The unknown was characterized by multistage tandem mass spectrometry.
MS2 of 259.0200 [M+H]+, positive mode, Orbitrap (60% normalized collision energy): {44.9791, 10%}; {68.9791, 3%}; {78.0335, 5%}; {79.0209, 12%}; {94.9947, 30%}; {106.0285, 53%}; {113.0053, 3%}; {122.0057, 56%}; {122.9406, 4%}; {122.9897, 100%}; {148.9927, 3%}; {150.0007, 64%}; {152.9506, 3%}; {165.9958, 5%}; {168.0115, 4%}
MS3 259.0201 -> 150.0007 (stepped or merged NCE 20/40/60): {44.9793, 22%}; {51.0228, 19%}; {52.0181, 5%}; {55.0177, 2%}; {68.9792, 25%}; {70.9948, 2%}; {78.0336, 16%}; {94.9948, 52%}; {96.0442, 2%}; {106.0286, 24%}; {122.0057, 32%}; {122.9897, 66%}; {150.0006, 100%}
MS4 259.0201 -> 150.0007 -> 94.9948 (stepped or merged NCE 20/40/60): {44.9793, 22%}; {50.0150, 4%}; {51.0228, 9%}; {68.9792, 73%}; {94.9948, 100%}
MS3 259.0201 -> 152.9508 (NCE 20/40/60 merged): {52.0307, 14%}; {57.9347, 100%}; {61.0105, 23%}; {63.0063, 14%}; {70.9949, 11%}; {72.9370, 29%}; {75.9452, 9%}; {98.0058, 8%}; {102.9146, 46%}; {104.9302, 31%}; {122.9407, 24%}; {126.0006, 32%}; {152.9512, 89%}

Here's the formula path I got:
C9H11N2O3S2+ -(C2H7NO2S)-> C7H4NOS+ -(C2HNO)-> C5H3S+
{"formula": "C9H10N2O3S2", "smiles": "CCOc1ccc2nc(S(N)(=O)=O)sc2c1", "name": "ethoxzolamide"}
